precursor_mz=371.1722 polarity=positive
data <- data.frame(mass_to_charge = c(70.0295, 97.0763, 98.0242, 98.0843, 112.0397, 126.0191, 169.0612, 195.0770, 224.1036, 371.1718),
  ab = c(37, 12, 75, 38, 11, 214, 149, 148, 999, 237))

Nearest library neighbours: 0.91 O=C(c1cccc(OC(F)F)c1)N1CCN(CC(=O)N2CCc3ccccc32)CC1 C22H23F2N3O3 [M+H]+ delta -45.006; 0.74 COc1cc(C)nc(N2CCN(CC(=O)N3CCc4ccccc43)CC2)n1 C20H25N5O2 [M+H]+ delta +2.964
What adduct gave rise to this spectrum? [M+H]+
Identify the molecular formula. C19H22N4O4
SMILES: COc1cc(C(=O)N2CCN(CC(=O)N3CCc4ccccc43)CC2)on1
Which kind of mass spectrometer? Bruker timsTOF Pro 2
Collision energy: 20/40/60 eV combined
Collision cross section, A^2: 197.0
